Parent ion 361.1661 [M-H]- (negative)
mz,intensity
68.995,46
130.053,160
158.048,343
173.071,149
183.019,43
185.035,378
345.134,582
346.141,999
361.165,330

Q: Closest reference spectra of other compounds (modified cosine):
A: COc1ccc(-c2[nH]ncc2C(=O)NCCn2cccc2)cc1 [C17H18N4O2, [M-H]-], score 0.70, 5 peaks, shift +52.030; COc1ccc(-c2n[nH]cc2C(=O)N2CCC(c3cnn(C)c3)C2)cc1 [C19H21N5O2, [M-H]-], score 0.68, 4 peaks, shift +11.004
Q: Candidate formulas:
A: C11H28FN4O6P (+0.9 ppm), C16H30F4S2 (+2.4 ppm), C21H22N4O2 (-2.5 ppm), C13H29ClF2N4OS (+4.2 ppm); 34 CHNOPSFCl formulas within 5 ppm
Q: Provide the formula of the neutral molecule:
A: C21H22N4O2
Q: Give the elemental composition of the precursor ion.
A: C21H21N4O2-
Q: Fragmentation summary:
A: 346.141 C20H18N4O2-; 345.134 C20H17N4O2-; 185.035 C10H5N2O2-; 183.019 C10H3N2O2-; 173.071 C10H9N2O-; 158.048 C9H6N2O-; 130.053 C8H6N2-
Q: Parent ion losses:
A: CH3 (a methyl radical) to 346.141
Q: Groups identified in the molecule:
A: amide, methoxy, secondary amine, benzene ring, pyrazole
Q: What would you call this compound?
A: Melk-ti
Q: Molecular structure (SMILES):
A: c1(NC(=O)c2ccc(-c3cn[nH]c3)cc2OC)ccc2c(c1)CCNCC2
Q: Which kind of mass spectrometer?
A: Orbitrap ID-X
Q: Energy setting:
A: NCE 45%
